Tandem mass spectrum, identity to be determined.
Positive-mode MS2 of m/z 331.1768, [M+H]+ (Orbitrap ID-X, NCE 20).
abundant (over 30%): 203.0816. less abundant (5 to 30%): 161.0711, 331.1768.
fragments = 203.0816 C11H11N2O2+, 161.0711 C9H9N2O+
formula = C17H22N4O3
groups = amide, benzene ring, piperidine, imidazole
smiles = Cn1c(=O)n(CCC(=O)N2CCCC(C(N)=O)C2)c2ccccc21
